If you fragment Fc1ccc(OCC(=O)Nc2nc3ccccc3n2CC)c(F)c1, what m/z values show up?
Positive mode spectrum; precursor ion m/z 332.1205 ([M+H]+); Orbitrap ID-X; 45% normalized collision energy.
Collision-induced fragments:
203.1053 (73) = C11H13N3O+ / 188.0818 (577) = C10H10N3O+ / 175.0740 (161) = C9H9N3O+ / 174.1026 (409) = C10H12N3+ / 168.0479 (26) / 162.1025 (104) = C9H12N3+ / 161.0947 (833) = C9H11N3+ / 160.0997 (45) / 160.0866 (48) = C9H10N3+ / 160.0505 (25) = C8H6N3O+ / 146.0712 (43) = C8H8N3+ / 133.0633 (999) = C7H7N3+ / 132.0680 (30) = C8H8N2+ / 119.0602 (52) = C7H7N2+
